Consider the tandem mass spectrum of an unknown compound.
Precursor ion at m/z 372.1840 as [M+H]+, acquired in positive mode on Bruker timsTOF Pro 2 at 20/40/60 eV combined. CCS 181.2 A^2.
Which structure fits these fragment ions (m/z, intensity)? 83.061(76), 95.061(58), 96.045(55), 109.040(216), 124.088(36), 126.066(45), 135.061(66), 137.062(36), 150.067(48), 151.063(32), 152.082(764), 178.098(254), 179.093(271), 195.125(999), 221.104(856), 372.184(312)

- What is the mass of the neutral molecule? 371.1758
- What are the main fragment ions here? 221.104 C10H13N4O2+, 179.093 C8H11N4O+, 152.082 C7H10N3O+
- Product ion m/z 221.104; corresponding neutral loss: C9H10FN
- Which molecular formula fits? C19H22FN5O2
- Common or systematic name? N-[(1R,2S)-2-(4-fluorophenyl)cyclopropyl]-4-(4-methoxypyrimidin-2-yl)piperazine-1-carboxamide
- What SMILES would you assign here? COc1ccnc(N2CCN(C(=O)NC3CC3c3ccc(F)cc3)CC2)n1
